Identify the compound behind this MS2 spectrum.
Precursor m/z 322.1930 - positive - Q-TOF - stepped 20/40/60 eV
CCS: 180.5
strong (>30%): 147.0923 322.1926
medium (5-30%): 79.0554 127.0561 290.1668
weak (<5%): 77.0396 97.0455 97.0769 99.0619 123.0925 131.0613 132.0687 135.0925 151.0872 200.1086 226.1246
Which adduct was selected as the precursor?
[M+H]+
What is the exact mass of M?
321.1853
Formula:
C17H24FN3O2
Best-matching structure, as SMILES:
COC1CC(c2nc(C)c(C)[nH]2)N(C(=O)C(F)=C2CCCC2)C1
